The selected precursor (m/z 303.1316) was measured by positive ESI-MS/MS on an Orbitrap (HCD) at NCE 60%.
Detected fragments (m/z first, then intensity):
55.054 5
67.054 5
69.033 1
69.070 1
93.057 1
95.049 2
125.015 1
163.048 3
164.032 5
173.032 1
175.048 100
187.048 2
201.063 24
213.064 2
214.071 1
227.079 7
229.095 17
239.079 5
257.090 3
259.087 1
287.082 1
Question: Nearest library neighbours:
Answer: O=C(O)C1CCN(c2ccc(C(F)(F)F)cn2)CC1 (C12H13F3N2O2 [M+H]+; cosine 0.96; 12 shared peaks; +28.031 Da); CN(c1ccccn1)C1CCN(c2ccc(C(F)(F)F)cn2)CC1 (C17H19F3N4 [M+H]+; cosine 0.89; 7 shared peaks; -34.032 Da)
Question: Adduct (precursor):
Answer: [M+H]+
Question: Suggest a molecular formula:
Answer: C14H17F3N2O2
Question: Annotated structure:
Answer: CCOC(=O)C1CCN(c2ccc(C(F)(F)F)cn2)CC1
